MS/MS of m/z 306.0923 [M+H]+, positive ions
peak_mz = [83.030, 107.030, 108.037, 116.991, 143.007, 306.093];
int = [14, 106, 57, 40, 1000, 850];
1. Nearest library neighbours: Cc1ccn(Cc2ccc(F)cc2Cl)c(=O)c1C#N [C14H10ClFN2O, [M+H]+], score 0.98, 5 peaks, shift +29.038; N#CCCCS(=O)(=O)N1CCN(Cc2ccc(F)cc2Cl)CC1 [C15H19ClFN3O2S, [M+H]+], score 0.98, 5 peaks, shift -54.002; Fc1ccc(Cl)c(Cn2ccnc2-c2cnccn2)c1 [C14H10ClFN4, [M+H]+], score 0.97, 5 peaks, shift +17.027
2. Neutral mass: 305.0844
3. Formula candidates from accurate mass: C19H12FNO2 (-0.6 ppm), C11H16FN3O4S (+1.5 ppm), C14H13ClFN5 (+2.2 ppm), C9H18F3N3OS2 (+2.2 ppm), C9H13F2N7OS (-6.6 ppm); 56 CHNOPSFCl formulas within 10 ppm
4. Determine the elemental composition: C14H13ClFN5
5. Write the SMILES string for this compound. CN(C)c1ncnc2c1ncn2Cc1ccc(F)c(Cl)c1
6. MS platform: Bruker timsTOF Pro 2
7. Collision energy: 20/40/60 eV combined
8. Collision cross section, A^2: 168.5
